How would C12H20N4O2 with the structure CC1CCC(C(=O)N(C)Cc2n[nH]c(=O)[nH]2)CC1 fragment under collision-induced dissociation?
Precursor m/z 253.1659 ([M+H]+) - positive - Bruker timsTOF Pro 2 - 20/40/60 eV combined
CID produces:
mass/charge   norm. int. %  Annotation
129.078       100.0         C4H9N4O+
97.101        31.4          C7H13+
98.035        24.0          C3H4N3O+
86.035        14.5          C2H4N3O+
253.166       4.1           C12H21N4O2+
Collision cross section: 161.5
